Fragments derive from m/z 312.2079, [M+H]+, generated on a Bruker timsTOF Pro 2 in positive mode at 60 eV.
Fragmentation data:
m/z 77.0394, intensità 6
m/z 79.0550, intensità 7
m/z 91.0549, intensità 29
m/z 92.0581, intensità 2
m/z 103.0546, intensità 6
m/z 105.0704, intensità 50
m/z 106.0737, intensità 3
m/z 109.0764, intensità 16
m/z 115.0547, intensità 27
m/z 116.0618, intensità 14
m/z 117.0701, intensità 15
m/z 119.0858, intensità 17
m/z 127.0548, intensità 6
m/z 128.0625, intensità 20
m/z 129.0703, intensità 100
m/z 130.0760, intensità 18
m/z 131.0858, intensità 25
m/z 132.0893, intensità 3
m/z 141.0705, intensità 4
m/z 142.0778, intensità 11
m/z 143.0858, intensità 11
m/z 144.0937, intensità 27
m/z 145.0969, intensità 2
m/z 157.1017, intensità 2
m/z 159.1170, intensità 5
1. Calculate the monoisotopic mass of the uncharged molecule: 311.1998
2. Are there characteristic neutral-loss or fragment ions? 91.0549 = benzyl/tropylium
3. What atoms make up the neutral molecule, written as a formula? C19H25N3O
4. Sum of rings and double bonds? 9
5. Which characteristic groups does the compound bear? amide; benzene ring; pyrazole
6. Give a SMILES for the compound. Cc1cccc2c1CC(C)(C)N(C(=O)C(C)c1cnn(C)c1)C2
7. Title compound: 2-(1-methyl-1H-pyrazol-4-yl)-1-(3,3,5-trimethyl-1,2,3,4-tetrahydroisoquinolin-2-yl)propan-1-one
